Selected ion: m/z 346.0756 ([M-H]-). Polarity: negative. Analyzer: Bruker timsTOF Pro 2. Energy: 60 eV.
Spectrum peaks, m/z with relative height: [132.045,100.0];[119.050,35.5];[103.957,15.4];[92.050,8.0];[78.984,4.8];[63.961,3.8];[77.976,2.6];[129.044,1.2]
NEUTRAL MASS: 347.0827
FORMULA: C17H17NO5S
RDBE: 10
GROUPS: amide; benzene ring
SMILES: O=C(CS(=O)(=O)Cc1cccc2c1OCCO2)Nc1ccccc1
